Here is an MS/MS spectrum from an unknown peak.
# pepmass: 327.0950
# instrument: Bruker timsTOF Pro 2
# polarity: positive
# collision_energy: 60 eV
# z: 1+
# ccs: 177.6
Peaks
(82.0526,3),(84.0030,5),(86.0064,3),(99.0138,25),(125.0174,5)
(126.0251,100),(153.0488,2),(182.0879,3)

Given [M+H]+, one obtains M = 327.0950 - 1.0073 = 326.0877 Da.
Taking C13H18N4O2S2 from the 81 candidates at 10 ppm (+1.9 ppm error, RDBE 7).
Consistent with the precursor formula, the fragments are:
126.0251 C5H6N2S+, loss of C8H13N2O2S
125.0174 C5H5N2S+, loss of C8H14N2O2S
99.0138 C4H5NS+, loss of C9H14N3O2S
82.0526 C4H6N2+, loss of C9H13N2O2S2
Structure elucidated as CCC1CCc2nc(NS(=O)(=O)c3cnn(C)c3)sc2C1; its formula is C13H18N4O2S2.
